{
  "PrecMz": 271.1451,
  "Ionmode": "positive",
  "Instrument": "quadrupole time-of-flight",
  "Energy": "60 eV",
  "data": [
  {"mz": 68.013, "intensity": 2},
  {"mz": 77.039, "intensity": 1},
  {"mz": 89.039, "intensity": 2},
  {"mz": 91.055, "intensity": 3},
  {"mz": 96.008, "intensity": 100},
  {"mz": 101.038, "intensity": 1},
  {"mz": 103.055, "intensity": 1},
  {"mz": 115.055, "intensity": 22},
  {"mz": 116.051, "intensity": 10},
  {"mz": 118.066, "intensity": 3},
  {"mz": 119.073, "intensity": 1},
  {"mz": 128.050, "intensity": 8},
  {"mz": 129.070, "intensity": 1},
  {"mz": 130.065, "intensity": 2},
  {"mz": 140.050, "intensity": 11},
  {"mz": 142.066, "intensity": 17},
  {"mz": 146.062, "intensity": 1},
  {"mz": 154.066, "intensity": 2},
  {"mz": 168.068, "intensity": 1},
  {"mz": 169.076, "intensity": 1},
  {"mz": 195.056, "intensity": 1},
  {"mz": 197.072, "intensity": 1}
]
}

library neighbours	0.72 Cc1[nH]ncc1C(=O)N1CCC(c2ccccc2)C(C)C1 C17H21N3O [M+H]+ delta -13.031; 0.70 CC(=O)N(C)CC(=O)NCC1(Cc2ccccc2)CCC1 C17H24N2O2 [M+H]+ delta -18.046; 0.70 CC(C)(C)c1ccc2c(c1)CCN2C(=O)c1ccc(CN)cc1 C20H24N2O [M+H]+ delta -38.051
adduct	[M+H]+
candidate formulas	C7H20FN6O2P (+3.3 ppm), C16H18N2O2 (+3.7 ppm), C8H23ClN6S (-5.6 ppm), C8H22N4O4S (+6.1 ppm), C11H16F2N6 (-9.7 ppm); 20 CHNOPSFCl formulas within 10 ppm
formula	C16H18N2O2
fragments	142.066 C10H8N+; 140.050 C10H6N+; 128.050 C9H6N+; 118.066 C8H8N+; 116.051 C8H6N+; 115.055 C9H7+; 96.008 C4H2NO2+
diagnostic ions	91.055 = benzyl/tropylium
rdbe	9
smiles	C1(C)CC(C)(C)N(C(=O)c2cocn2)c2ccccc21
